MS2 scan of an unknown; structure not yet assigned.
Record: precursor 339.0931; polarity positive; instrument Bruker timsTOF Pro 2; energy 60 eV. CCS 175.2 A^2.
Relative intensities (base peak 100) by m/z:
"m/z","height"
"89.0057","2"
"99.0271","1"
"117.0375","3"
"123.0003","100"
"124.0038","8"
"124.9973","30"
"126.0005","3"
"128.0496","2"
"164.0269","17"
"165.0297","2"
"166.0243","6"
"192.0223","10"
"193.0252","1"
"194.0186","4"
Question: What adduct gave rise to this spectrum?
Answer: [M+H]+
Question: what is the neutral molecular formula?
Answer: C16H19ClN2O2S
Question: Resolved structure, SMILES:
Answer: C(=O)(c1c(Cl)c2ccccc2n1C)N(C)C1CCS(=O)CC1
Question: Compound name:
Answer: 3-chloro-N,1-dimethyl-N-(1-oxo-1lambda4-thian-4-yl)-1H-indole-2-carboxamide
